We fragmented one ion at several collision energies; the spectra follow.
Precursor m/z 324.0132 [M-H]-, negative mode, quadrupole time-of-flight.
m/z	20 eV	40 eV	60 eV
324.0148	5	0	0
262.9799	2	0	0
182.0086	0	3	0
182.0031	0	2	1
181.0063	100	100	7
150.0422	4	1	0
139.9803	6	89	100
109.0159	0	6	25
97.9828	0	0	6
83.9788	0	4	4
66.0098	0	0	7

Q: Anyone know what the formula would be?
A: C12H9ClFN5OS
Q: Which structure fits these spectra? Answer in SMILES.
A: Cc1nn2c(SCc3cc(Cl)ccc3F)nnc2nc1O
